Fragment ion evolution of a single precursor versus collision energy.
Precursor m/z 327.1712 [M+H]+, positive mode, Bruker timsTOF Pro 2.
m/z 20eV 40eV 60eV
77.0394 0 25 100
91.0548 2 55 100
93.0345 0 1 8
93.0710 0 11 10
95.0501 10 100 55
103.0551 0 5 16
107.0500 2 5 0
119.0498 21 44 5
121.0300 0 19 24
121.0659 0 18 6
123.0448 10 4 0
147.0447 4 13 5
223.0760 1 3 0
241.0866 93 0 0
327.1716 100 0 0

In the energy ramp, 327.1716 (C19H23N2O3+) starts as the base peak and 91.0548 (C7H7+) ends as it.
formula	C19H22N2O3
smiles	NC1CCN(C(=O)c2ccccc2OCCOc2ccccc2)C1
